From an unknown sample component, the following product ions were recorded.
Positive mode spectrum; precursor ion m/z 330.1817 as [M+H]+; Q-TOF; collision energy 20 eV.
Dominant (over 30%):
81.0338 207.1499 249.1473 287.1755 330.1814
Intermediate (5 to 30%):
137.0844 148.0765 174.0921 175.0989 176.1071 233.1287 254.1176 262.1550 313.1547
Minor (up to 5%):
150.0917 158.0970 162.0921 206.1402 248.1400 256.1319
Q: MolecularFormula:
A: C18H23N3O3
Q: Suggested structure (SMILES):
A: CCN1CC(CN(C)C(=O)NCc2ccco2)Oc2ccccc21
